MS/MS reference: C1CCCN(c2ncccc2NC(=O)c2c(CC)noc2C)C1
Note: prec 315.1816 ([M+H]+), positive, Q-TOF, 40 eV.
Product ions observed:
1) 68.0149;0.21
2) 96.0455;1.00 C5H6NO+
3) 138.0559;0.53 C7H8NO2+
4) 172.0876;0.11 C10H10N3+
5) 176.1190;0.10 C10H14N3+
6) 178.1349;0.08 C10H16N3+
7) 204.1144;0.09 C11H14N3O+
8) 252.1139;0.07
